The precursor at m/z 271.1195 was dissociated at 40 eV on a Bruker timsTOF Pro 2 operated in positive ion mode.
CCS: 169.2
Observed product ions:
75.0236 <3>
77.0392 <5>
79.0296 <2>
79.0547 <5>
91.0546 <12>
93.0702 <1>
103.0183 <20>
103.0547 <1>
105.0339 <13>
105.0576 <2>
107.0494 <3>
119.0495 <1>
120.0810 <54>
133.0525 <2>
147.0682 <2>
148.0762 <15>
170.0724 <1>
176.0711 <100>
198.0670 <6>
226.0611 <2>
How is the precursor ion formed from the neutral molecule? [M+H]+. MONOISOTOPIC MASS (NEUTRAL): 270.1117. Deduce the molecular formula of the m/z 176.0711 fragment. C10H10NO2+. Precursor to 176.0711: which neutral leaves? C4H5N3. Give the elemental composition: C14H14N4O2. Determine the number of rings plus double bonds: 10. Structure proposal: CN(C)C(=O)c1ccc(C(=O)Nc2cnccn2)cc1.
